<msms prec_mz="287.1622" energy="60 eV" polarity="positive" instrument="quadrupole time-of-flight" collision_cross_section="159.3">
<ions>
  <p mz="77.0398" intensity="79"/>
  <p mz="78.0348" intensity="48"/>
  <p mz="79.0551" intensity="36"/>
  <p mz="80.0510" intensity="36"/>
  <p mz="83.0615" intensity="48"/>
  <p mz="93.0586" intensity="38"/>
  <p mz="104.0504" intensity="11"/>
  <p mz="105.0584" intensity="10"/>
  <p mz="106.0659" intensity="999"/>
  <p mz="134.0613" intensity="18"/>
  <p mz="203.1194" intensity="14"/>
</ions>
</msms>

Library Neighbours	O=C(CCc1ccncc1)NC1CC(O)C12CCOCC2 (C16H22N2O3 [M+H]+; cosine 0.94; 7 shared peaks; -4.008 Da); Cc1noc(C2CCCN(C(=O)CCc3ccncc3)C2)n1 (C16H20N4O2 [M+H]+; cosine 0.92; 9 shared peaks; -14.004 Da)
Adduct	[M+H]+
Candidate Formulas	C14H18N6O (+2.5 ppm), C19H20F2 (+5.6 ppm), C16H24F2S (-6.1 ppm), C9H18F4N6 (+7.0 ppm), C13H22N2O5 (+7.2 ppm); 19 CHNOPSFCl formulas within 10 ppm
Formula	C14H18N6O
Fragments	106.0659 C7H8N+, 78.0348 C5H4N+, 77.0398 C6H5+
Smiles	NC1CN(C(=O)CCc2ccncc2)CC1n1ccnn1
Name	1-[(3R,4S)-3-amino-4-(1H-1,2,3-triazol-1-yl)pyrrolidin-1-yl]-3-(pyridin-4-yl)propan-1-one
